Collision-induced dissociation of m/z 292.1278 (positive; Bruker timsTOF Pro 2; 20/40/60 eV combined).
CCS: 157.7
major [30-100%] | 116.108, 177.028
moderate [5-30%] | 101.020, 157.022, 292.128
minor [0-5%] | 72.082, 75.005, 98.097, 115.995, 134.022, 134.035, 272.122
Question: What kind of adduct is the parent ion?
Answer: [M+H]+
Question: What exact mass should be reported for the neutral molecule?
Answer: 291.1195
Question: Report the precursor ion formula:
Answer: C12H17F3N3O2+
Question: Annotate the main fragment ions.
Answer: 272.122 C12H16F2N3O2+, 177.028 C6H4F3N2O+, 116.108 C6H14NO+
Question: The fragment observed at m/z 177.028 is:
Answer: C6H4F3N2O+
Question: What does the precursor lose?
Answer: FH (hydrogen fluoride) to 272.122
Question: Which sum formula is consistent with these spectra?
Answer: C12H16F3N3O2
Question: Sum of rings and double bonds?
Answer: 5
Question: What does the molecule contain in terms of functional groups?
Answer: amide, pyrazole, trifluoromethyl
Question: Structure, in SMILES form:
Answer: Cc1[nH]nc(C(F)(F)F)c1C(=O)N1CCCOC(C)C1
Question: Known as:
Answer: 2-methyl-4-[5-methyl-3-(trifluoromethyl)-1H-pyrazole-4-carbonyl]-1,4-oxazepane
